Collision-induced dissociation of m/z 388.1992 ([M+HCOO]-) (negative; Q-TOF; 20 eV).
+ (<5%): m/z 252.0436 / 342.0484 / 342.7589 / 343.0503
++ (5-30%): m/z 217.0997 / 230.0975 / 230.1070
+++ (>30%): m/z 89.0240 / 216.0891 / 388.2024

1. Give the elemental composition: C18H25N5O2
2. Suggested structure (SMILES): CC1CCC(O)(Cn2nnc(CN(C)C(=O)c3ccccc3)n2)CC1
